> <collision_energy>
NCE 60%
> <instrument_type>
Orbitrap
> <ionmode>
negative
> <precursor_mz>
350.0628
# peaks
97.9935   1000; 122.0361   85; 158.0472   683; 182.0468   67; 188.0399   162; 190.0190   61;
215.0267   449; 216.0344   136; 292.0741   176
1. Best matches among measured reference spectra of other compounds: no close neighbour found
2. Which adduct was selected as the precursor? [M-H]-
3. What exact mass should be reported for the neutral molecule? 351.0711
4. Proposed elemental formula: C15H17N3O3S2
5. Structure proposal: Cc1ccc(C(=O)Nc2nccs2)cc1S(=O)(=O)N1CCCC1
